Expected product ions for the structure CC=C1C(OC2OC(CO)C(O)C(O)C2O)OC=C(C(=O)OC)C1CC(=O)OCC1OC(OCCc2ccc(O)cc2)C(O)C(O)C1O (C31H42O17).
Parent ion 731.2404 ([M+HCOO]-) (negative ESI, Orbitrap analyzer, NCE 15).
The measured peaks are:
ABUNDANT, > 30 %:
523.179 [C25H31O12-], 685.232 [C31H41O17-]
LESS ABUNDANT, 5–30 %:
179.055 [C6H11O6-], 299.111 [C14H19O7-], 453.138 [C21H25O11-]
LOW ABUNDANCE, ≤ 5 %:
223.060 [C11H11O5-], 421.148 [C21H25O9-]
